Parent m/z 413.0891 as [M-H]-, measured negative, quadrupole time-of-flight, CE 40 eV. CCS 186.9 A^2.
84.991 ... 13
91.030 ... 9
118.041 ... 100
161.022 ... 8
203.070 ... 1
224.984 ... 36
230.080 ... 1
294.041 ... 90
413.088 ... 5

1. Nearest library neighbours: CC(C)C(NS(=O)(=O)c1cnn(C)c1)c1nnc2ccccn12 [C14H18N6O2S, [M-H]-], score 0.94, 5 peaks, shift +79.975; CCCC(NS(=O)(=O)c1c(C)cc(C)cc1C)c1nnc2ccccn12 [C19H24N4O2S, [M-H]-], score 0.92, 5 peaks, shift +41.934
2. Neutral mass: 414.0973
3. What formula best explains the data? C17H17F3N4O3S
4. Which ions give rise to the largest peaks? 294.041 C11H11F3NO3S-; 224.984 C7H4F3O3S-; 118.041 C6H4N3-
5. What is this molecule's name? N-(1-{[1,2,4]triazolo[4,3-a]pyridin-3-yl}butyl)-4-(trifluoromethoxy)benzene-1-sulfonamide
6. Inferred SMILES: CCCC(NS(=O)(=O)c1ccc(OC(F)(F)F)cc1)c1nnc2ccccn12
